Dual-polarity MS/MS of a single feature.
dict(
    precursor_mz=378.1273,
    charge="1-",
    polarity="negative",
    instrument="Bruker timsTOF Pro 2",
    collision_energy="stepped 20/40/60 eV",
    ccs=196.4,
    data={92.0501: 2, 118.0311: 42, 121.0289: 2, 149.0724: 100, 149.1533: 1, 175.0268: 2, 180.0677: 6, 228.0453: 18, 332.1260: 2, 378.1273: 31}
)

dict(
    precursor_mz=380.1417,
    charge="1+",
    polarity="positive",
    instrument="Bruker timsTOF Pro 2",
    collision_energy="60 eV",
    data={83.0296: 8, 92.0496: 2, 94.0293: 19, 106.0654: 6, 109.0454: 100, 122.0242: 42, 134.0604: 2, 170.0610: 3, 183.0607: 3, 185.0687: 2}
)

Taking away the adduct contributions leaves 379.1346 from 378.1273 as [M-H]-; 379.1344 from 380.1417 as [M+H]+.
Determine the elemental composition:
C21H18FN3O3
Assign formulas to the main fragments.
from the [M+H]+ precursor, 109.0454 C7H6F+, 106.0654 C7H8N+, 94.0293 C5H4NO+
Proposed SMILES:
CNC(=O)c1cccc(NC(=O)c2cccnc2OCc2ccccc2F)c1
